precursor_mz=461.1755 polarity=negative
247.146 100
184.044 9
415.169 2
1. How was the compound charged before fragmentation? [M+HCOO]-
2. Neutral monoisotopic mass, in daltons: 416.1770
3. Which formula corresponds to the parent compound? C22H28N2O4S
4. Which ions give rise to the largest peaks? 247.146 C14H19N2O2-; 184.044 C8H10NO2S-
5. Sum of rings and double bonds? 10
6. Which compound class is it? Organoheterocyclic compounds / Piperidines
7. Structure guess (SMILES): COc1ccc(CNC(=O)C2CCN(S(=O)(=O)Cc3ccccc3C)CC2)cc1
8. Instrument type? Bruker timsTOF Pro 2
9. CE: 40 eV
10. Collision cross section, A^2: 211.9
